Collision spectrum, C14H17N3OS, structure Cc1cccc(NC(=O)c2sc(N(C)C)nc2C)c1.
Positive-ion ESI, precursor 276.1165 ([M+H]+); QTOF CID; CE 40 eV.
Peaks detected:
71.0606 → 115
73.0105 → 82
88.0215 → 907
99.0140 → 87 [C4H5NS+]
100.0219 → 869 [C4H6NS+]
127.0329 → 89 [C5H7N2S+]
128.0407 → 999 [C5H8N2S+]
141.0485 → 400 [C6H9N2S+]
143.0642 → 823 [C6H11N2S+]
155.0279 → 488 [C6H7N2OS+]
169.0434 → 295 [C7H9N2OS+]
276.1168 → 124 [C14H18N3OS+]
CCS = 166.8
